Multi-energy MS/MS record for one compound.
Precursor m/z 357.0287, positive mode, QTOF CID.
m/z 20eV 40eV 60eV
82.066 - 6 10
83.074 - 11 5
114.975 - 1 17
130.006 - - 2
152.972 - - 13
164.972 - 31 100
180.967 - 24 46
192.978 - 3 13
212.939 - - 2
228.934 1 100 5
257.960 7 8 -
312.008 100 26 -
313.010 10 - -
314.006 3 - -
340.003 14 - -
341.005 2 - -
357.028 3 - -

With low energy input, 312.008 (C11H10ClF3NO2S+) is the prominent product ion; with high energy input, 164.972 (C6HClF3+) is.
Question: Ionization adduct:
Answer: [M+H]+
Question: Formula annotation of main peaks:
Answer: 340.003 C12H10ClF3NO3S+; 312.008 C11H10ClF3NO2S+; 228.934 C6HClF3O2S+; 164.972 C6HClF3+; 83.074 C5H9N+
Question: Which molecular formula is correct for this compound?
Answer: C12H12ClF3N2O3S
Question: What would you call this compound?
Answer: 1-(3-chloro-2,4,6-trifluorobenzenesulfonyl)piperidine-4-carboxamide
Question: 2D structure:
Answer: NC(=O)C1CCN(S(=O)(=O)c2c(F)cc(F)c(Cl)c2F)CC1
